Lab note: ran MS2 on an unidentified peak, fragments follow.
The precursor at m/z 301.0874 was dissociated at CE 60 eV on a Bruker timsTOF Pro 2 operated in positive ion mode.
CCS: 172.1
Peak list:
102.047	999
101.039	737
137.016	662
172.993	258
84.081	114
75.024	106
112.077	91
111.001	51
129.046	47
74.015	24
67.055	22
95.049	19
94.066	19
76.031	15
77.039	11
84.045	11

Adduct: [M+H]+
Computed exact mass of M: 300.0796
Report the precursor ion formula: C14H19Cl2N2O+
Peak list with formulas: 172.993 C8H7Cl2+; 137.016 C8H6Cl+; 112.077 C6H10NO+; 111.001 C6H4Cl+; 102.047 C8H6+; 101.039 C8H5+; 84.081 C5H10N+; 75.024 C6H3+
Fragment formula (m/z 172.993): C8H7Cl2+
The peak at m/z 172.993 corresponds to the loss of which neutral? C6H12N2O
Elemental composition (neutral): C14H18Cl2N2O
Double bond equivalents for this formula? 6
Functional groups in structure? amide, primary amine, benzene ring, aryl chloride
Top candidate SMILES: CC(NC(=O)C1CCC(N)C1)c1cccc(Cl)c1Cl
